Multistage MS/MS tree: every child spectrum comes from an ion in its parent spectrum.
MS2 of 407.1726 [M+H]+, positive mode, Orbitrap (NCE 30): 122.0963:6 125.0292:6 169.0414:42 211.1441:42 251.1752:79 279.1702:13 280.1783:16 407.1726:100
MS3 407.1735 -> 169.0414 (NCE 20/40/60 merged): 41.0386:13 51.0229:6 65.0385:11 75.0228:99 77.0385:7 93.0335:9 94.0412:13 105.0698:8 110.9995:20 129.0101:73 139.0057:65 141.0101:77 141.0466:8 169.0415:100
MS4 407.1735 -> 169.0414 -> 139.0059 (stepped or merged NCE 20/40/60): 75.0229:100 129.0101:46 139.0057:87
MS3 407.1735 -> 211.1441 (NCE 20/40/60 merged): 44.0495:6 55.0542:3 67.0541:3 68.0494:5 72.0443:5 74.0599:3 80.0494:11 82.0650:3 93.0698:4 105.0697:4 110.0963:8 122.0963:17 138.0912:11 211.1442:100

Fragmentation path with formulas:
C21H28ClN2O4+ -(C12H18N2O3)-> C9H10ClO+
C21H28ClN2O4+ -(C10H9ClO2)-> C11H19N2O2+
- What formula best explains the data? C21H27ClN2O4
- Identify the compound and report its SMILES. CN1CC2(CC3CCC(C2)N3C(=O)C(C)(C)Oc2ccc(Cl)cc2)OCC1=O
